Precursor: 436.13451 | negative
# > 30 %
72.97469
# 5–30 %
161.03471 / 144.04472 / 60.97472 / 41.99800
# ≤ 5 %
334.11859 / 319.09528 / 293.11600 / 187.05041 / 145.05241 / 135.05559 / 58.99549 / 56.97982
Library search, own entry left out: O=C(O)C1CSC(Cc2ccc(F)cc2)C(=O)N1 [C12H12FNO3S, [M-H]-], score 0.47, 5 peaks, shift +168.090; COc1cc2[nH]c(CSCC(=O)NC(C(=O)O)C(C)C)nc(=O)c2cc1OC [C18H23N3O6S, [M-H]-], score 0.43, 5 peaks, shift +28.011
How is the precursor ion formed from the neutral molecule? [M-H]-
Which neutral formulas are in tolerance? C17H28ClF4NO3S (+0.8 ppm), C23H23N3O4S (+2.0 ppm), C22H28ClNO4S (-2.2 ppm), C11H24ClF3N9O2P (-3.1 ppm); 103 CHNOPSFCl formulas within 5 ppm
Provide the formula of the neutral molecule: C23H23N3O4S
Assign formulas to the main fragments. 72.97469 C2HOS-, 41.99800 CNO-
Which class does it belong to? Benzene and substituted derivatives
Which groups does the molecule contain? amide; methoxy; thioether; benzene ring; indole
Annotated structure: COc1ccc2[nH]cc(CCNC(=O)c3ccc(NC(=O)C4=CSCCO4)cc3)c2c1
Title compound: N-(4-{[2-(5-METHOXY-1H-INDOL-3-YL)ETHYL]CARBAMOYL}PHENYL)-5,6-DIHYDRO-1,4-OXATHIINE-2-CARBOXAMIDE
Instrument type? Orbitrap ID-X
CE: 60% (normalized)
